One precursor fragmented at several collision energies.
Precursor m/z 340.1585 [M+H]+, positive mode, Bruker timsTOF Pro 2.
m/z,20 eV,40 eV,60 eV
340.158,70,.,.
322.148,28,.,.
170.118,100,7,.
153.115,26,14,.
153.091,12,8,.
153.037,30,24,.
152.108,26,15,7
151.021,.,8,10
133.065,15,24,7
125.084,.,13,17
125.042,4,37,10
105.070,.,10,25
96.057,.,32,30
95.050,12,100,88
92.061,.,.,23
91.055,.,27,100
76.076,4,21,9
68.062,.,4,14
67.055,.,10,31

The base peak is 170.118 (C9H16NO2+) when the collision energy is low and 91.055 (C7H7+) when it is high.
Annotate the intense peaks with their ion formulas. 322.148 C17H24NO3S+; 170.118 C9H16NO2+; 153.115 C9H15NO+; 153.091 C9H13O2+; 153.037 C8H9OS+; 152.108 C9H14NO+; 151.021 C8H7OS+; 133.065 C9H9O+. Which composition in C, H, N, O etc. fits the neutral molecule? C17H25NO4S. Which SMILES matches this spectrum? Cc1ccc(C)c(S(=O)(=O)C2(C(=O)NCCCO)CCCC2)c1.
